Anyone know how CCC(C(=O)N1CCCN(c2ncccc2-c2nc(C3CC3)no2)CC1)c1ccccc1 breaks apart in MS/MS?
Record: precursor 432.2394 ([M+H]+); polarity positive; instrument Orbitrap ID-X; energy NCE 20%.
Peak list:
          m/z    norm. int.    annotation
       91.054             3         C7H7+
      119.085            11        C9H11+
      204.138            31     C13H18NO+
      229.109            14    C12H13N4O+
      241.109             5    C13H13N4O+
      243.124             6    C13H15N4O+
      286.167            39    C15H20N5O+
      432.240           100   C25H30N5O2+
